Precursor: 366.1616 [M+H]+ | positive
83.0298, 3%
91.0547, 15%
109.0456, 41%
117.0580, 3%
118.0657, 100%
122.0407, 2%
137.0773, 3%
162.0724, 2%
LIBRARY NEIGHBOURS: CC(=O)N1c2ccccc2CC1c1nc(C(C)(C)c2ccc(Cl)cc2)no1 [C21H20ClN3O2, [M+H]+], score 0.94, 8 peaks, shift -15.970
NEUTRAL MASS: 365.1540
CANDIDATE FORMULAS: C21H20FN3O2 (+1.0 ppm), C14H28N3O4PS (+1.4 ppm), C13H24FN5O4S (+2.8 ppm), C9H17F6N9 (+8.8 ppm), C11H23F4N5O2S (+9.5 ppm); 72 CHNOPSFCl formulas within 10 ppm
FORMULA: C21H20FN3O2
FRAGMENTS: 137.0773 C9H10F+, 109.0456 C7H6F+, 91.0547 C7H7+
GROUPS: amide, benzene ring, aryl fluoride
SMILES: CC(=O)N1c2ccccc2CC1c1nc(C(C)(C)c2cccc(F)c2)no1
INSTRUMENT: Bruker timsTOF Pro 2
COLLISION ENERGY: 60 eV
CCS: 182.9
